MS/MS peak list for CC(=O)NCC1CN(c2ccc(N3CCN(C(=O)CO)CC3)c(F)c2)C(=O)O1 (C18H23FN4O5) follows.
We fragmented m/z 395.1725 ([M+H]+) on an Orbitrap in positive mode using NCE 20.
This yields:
395.1726 : 100 (C18H24FN4O5+), 353.1619 : 51 (C16H22FN4O4+), 352.1310 : 5 (C16H19FN3O5+), 337.1674 : 7 (C16H22FN4O3+), 292.1466 : 14 (C15H19FN3O2+), 252.1148 : 6 (C12H15FN3O2+), 128.0706 : 10 (C6H10NO2+), 56.0496 : 5 (C3H6N+)
